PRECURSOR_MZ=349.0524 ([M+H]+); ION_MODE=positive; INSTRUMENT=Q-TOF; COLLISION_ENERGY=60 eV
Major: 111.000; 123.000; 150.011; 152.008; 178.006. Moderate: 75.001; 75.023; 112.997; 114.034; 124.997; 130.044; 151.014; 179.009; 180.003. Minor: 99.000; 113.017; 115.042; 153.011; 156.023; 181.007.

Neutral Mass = 348.0448
Precursor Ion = C15H14ClN4O2S+
Fragments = 178.006 C9H5ClNO+; 150.011 C8H5ClN+; 130.044 C4H8N3S+; 111.000 C6H4Cl+; 75.023 C6H3+
Formula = C15H13ClN4O2S
Rdbe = 11
Groups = amide, benzene ring, aryl chloride
Smiles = CCc1nnc(NC(=O)c2c(-c3ccccc3Cl)noc2C)s1
